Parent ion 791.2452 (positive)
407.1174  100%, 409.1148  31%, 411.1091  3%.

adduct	[2M+Na]+
formula	C18H25ClN2O3S
rdbe	7
instrument	Bruker timsTOF Pro 2
collision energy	60 eV
ccs	280.6
